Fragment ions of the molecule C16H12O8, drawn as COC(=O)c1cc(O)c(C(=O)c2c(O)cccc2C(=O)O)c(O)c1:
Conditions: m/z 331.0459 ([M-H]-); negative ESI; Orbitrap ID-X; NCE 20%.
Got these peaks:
163.004, 60 (C8H3O4-)
167.035, 71 (C8H7O4-)
193.014, 15 (C9H5O5-)
243.066, 5 (C14H11O4-)
269.044, 35 (C15H9O5-)
287.055, 100 (C15H11O6-)
331.044, 3 (C16H11O8-)
